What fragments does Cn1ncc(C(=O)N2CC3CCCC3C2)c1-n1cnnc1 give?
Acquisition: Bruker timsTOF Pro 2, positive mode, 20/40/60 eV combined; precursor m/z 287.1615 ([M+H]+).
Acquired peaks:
95.0862 5 C7H11+
110.0973 4 C7H12N+
112.1130 7 C7H14N+
124.0510 2 C5H6N3O+
134.0359 2 C6H4N3O+
139.1238 3
149.0467 79
151.0625 6
176.0580 5 C7H6N5O+
178.0737 4 C7H8N5O+
260.1516 43
287.1619 100 C14H19N6O+
